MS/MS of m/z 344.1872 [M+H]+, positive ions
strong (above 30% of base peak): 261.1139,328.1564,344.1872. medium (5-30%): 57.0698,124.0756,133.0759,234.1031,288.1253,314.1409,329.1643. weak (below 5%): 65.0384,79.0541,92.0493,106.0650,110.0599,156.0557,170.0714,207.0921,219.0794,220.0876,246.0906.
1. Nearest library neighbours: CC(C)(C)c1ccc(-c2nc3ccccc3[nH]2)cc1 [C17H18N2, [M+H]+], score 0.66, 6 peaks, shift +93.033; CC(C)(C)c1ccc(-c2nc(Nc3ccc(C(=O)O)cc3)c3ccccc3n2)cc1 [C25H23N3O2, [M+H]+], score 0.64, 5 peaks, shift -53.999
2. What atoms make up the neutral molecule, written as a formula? C21H21N5
3. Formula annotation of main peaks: 328.1564 C20H18N5+; 288.1253 C17H14N5+; 234.1031 C15H12N3+
4. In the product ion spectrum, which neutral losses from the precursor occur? C4H8 (butene) to 288.1253
5. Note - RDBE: 14
6. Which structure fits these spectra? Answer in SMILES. Cc1cccc(-c2[nH]c(C(C)(C)C)nc2-c2ccc3nccnc3c2)n1
7. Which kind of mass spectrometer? Orbitrap ID-X
8. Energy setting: stepped or merged NCE 20/60
